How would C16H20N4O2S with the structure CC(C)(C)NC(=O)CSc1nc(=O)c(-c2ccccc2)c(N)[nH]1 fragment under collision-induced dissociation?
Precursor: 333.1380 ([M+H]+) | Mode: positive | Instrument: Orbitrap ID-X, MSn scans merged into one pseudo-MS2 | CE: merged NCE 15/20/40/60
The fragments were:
+ (below 5%): 79.054, 130.065. ++ (5-30%): 71.990, 83.990, 103.054, 116.049, 117.012, 131.060, 144.044, 160.021, 173.071, 215.027, 333.137. +++ (above 30% of base peak): 203.027, 232.054, 260.049.
